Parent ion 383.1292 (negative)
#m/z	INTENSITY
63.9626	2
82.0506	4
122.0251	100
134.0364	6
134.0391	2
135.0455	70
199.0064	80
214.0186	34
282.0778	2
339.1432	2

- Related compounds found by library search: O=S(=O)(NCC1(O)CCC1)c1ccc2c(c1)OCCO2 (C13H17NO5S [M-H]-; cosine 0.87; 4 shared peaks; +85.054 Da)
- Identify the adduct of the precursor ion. [M-H]-
- Monoisotopic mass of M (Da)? 384.1355
- Chemical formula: C17H24N2O6S
- Determine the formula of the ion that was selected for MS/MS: C17H23N2O6S-
- Which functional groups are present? carboxylic acid; tertiary amine; sulfonamide; benzene ring; piperidine
- Give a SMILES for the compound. CCN(CC(=O)O)C1CCN(S(=O)(=O)c2ccc3c(c2)OCCO3)CC1
- Which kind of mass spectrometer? Bruker timsTOF Pro 2
- Energy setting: 60 eV
- CCS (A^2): 180.5
